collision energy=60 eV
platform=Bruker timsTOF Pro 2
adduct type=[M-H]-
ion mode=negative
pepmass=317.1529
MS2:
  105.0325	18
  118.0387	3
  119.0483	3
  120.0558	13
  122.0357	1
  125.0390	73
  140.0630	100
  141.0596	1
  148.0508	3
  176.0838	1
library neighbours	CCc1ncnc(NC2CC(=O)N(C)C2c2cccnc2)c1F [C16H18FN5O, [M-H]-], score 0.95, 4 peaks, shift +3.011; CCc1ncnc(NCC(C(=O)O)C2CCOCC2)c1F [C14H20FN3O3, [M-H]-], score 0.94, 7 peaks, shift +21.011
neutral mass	318.1604
formula	C15H19FN6O
fragments	140.0630 C6H7FN3-, 120.0558 C6H6N3-
smiles	CCc1ncnc(NC2CCCN(c3ncc[nH]c3=O)C2)c1F
name	3-{3-[(6-ethyl-5-fluoropyrimidin-4-yl)amino]piperidin-1-yl}-1,2-dihydropyrazin-2-one
